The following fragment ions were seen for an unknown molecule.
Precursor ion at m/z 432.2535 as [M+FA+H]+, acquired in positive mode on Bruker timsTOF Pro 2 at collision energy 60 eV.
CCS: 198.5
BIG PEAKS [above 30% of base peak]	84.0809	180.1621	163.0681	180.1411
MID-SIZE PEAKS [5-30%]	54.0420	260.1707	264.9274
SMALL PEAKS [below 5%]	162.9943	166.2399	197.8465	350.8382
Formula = C19H35N3O3S
Smiles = CN(CC1CCN(C)CC1)S(=O)(=O)C1CCCN(C(=O)C2CCCC2)C1
